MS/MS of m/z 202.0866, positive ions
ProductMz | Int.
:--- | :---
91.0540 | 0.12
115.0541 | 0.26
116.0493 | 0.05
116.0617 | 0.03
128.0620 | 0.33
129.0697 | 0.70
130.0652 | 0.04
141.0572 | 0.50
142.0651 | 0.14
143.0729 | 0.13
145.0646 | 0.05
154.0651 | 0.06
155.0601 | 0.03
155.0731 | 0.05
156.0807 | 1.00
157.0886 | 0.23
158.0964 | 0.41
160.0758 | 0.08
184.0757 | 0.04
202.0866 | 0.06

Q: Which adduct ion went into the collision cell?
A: [M+H]+
Q: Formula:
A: C12H11NO2
Q: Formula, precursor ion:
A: C12H12NO2+
Q: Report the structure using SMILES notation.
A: c1cc(C)cc2nc(C)c(C(=O)O)cc12
Q: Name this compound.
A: 2,7-Dimethylquinoline-3-carboxylic acid
Q: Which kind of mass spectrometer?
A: Orbitrap ID-X
Q: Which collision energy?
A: 60% (normalized)
